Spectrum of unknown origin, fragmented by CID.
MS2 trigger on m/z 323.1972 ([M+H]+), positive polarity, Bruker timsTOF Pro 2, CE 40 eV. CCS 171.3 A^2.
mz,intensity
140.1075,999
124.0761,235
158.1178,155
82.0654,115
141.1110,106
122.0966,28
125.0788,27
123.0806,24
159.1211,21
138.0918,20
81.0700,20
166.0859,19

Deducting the [M+H]+ adduct from the precursor gives 323.1972 - 1.0073 = 322.1899 Da.
Exam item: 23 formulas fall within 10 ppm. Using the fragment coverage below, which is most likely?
C10H26N8O2S -0.1 ppm, 90%
C17H26N2O4 +2.1 ppm, 90%
C11H27N6O3P +5.3 ppm, 91%
C10H23FN8O3 +6.9 ppm, 90%
C12H24F2N6O2 -9.2 ppm, 90%
Result: C17H26N2O4 (+2.1 ppm, RDBE 6). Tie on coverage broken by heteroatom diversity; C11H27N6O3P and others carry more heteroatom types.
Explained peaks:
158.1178 C8H16NO2+, loss of C9H11NO2
140.1075 C8H14NO+, loss of C9H13NO3
124.0761 C7H10NO+, loss of C10H17NO3
82.0654 C5H8N+, loss of C12H19NO4
So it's Cc1noc(C)c1C(C)CC(=O)N1CCCCC1CCC(=O)O, which fits C17H26N2O4.
